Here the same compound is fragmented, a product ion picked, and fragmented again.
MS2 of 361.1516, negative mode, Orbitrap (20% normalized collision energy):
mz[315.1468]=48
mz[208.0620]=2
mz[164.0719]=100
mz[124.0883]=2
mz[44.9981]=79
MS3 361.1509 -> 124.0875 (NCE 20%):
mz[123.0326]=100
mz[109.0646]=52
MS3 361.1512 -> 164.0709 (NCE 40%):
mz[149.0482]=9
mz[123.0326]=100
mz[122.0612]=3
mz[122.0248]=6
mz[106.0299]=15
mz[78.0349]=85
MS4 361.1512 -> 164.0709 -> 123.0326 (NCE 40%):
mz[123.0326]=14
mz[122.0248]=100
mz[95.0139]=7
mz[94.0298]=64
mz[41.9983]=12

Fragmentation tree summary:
C17H21N4O5- -(C11H11NO5)-> C6H10N3-
C17H21N4O5- -(C8H11N3O3)-> C9H10NO2- -(C3H5)-> C6H5NO2-
ADDUCT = [M+HCOO]-
FORMULA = C16H20N4O3
SMILES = CCc1nn(C)cc1NC(=O)Nc1ccc2c(c1)OC(C)(C)O2
